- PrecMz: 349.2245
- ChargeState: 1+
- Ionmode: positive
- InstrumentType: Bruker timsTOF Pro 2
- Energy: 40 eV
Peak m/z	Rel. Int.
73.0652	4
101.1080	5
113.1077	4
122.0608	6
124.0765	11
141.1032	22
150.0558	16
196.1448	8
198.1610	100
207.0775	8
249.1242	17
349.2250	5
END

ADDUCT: [M+H]+
NEUTRAL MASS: 348.2161
PRECURSOR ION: C18H29N4O3+
FRAGMENTS: 249.1242 C13H17N2O3+, 198.1610 C10H20N3O+, 150.0558 C8H8NO2+, 141.1032 C7H13N2O+, 124.0765 C7H10NO+
FORMULA: C18H28N4O3
RDBE: 7
GROUPS: amide, methoxy, tertiary amine, benzene ring, piperazine
SMILES: COc1ccccc1NC(=O)C(=O)NCC(C)CN1CCN(C)CC1
